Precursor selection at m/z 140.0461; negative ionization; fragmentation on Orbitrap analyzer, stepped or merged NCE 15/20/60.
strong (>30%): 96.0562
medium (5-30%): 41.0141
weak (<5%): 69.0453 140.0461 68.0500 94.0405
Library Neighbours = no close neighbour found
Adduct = [M-H]-
Formula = C5H7N3O2
Fragments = 96.0562 C4H6N3-
Smiles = Cn1nncc1CC(=O)O
